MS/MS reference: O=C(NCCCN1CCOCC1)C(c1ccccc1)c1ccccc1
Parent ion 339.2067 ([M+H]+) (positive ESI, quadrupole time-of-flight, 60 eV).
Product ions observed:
tall [> 30 %] at m/z 167.0865 [C13H11+] 152.0630 165.0709 [C13H9+].
short [≤ 5 %] at m/z 100.0766 [C5H10NO+] 151.0547.
CCS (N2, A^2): 182.1
